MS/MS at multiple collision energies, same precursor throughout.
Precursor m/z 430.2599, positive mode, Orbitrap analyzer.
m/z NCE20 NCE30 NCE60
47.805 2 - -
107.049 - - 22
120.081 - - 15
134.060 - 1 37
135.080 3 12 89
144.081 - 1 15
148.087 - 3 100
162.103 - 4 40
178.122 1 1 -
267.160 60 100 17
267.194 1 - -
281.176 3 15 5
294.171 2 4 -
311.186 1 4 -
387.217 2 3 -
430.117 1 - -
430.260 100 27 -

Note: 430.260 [C26H32N5O+] is the top peak at low CE, replaced by 148.087 [C8H10N3+] once the energy is high.
Q: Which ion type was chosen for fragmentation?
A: [M+H]+
Q: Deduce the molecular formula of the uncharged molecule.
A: C26H31N5O
Q: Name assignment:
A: 1-{6-[(3-ETHOXYPHENYL)METHYL]-5H,6H,7H,8H-PYRIDO[4,3-D]PYRIMIDIN-2-YL}-4-PHENYLPIPERAZINE
Q: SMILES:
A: CCOc1cccc(CN2CCc3nc(N4CCN(c5ccccc5)CC4)ncc3C2)c1
